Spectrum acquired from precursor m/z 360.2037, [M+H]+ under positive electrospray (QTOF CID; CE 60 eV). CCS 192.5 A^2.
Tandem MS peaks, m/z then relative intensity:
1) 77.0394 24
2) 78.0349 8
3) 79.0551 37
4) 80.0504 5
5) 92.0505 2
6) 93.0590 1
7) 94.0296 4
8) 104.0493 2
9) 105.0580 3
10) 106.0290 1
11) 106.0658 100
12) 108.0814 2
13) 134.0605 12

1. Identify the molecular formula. C18H25N5O3
2. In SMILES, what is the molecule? Cn1nc(C2CC(O)C(CNC(=O)c3cccn3C3CC3)C2)n(C)c1=O
